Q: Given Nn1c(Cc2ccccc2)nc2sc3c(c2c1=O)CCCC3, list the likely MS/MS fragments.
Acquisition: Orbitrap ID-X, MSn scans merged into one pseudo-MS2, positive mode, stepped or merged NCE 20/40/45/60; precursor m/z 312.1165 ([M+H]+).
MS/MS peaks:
Ion m/z	Height [%]	ion
312.1162	100	C17H18N3OS+
296.0977	13	C17H16N2OS+
295.0899	69	C17H15N2OS+
293.0744	2
283.1025	8
282.0948	3
268.0666	2	C15H12N2OS+
267.0586	42	C15H11N2OS+
253.0428	31	C14H9N2OS+
252.0351	2	C14H8N2OS+
234.0784	3
225.0480	4	C13H9N2S+
224.0403	3	C13H8N2S+
206.0633	4
205.0761	4
205.0428	3	C10H9N2OS+
192.0680	3
180.0476	2
132.0442	7
91.0540	4	C7H7+
